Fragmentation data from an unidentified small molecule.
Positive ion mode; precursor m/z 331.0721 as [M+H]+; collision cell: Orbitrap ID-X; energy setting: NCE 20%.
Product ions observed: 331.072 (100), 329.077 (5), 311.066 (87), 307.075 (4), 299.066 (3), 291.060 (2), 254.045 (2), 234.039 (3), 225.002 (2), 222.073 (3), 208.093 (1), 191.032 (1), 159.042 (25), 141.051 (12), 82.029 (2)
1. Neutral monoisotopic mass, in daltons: 330.0650
2. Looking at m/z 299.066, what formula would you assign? C13H13F2N2O2S+
3. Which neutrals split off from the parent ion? FH (hydrogen fluoride) to 311.066
4. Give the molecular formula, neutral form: C14H13F3N2O2S
5. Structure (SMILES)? Cn1c(SCc2cccc(C(F)(F)F)c2)cc(=O)n(C)c1=O
